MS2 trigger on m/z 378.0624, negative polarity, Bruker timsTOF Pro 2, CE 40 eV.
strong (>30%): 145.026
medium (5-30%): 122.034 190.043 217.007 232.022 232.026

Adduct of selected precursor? [M-H]-. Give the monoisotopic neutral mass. 379.0699. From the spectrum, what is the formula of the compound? C18H13ClF3N3O. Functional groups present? amide; benzene ring; pyrazole; trifluoromethyl; aryl chloride. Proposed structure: Cc1cc(NC(=O)c2ccccc2C(F)(F)F)nn1-c1ccc(Cl)cc1.
